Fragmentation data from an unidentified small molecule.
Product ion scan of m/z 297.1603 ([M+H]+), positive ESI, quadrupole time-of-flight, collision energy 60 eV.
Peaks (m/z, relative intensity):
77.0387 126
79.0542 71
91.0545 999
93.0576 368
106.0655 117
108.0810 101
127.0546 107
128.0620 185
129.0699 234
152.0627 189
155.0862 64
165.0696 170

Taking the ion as [M+H]+, the neutral mass is 297.1603 - 1.0073 = 296.1530 Da.
10 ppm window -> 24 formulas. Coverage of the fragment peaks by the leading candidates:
C11H20N8S -0.5 ppm, 85%
C18H20N2O2 +1.8 ppm, 100%
C11H17FN8O +7.1 ppm, 100%
C15H24N2O2S -9.5 ppm, 87%
Tie-break: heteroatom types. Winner C18H20N2O2 (+1.8 ppm, RDBE 10); runner-up C11H17FN8O needs more element kinds.
Observed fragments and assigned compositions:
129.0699 C10H9+, loss of C8H12N2O2
128.0620 C10H8+, loss of C8H13N2O2
127.0546 C10H7+, loss of C8H14N2O2
106.0655 C7H8N+, loss of C11H13NO2
93.0576 C6H7N+, loss of C12H14NO2
91.0545 C7H7+, loss of C11H14N2O2; benzyl/tropylium
77.0387 C6H5+, loss of C12H16N2O2; phenyl
Interpreted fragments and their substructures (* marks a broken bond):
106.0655 *Nc1ccc(C)c(*)c1
91.0545 *Cc1ccccc1
77.0387 *c1ccccc1
Our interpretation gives 2-methyl-5-(4-phenylbutanamido)benzamide (C18H20N2O2): Cc1ccc(NC(=O)CCCc2ccccc2)cc1C(N)=O
